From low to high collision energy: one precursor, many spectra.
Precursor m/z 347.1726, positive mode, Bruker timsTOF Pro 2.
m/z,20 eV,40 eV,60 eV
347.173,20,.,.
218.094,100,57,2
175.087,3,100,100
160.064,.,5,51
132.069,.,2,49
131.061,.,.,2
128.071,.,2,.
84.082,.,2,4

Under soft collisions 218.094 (C11H12N3O2+) leads; under hard collisions 175.087 (C10H11N2O+) leads.
Q: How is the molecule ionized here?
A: [M+H]+
Q: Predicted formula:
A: C17H22N4O4
Q: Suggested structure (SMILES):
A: COc1ccc2c(c1)nc(CNC(=O)N1CCCC(C(=O)O)C1)n2C
